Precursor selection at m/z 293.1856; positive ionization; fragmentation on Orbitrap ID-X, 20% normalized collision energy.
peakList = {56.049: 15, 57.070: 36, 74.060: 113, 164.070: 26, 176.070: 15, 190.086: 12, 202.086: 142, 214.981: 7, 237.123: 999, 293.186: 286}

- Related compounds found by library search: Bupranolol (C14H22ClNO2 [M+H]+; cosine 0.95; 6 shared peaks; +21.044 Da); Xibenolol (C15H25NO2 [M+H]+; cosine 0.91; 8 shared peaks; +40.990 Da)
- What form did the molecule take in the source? [M+H]+
- Write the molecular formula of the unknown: C16H24N2O3
- Assign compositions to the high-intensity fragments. 237.123 C12H17N2O3+, 202.086 C12H12NO2+, 74.060 C3H8NO+, 57.070 C4H9+
- What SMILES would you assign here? CC(C)(C)NCC(O)COc1cccc2c1CCC(=O)N2
- Library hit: Carteolol
